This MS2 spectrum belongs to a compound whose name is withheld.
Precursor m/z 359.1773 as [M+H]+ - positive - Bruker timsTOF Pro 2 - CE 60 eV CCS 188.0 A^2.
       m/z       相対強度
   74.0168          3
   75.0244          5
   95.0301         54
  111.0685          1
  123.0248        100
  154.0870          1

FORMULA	C20H23FN2O3
SMILES	COc1cc(NC2CCCN(C(=O)c3ccc(F)cc3)C2)cc(OC)c1
NAME	N-(3,5-dimethoxyphenyl)-1-(4-fluorobenzoyl)piperidin-3-amine
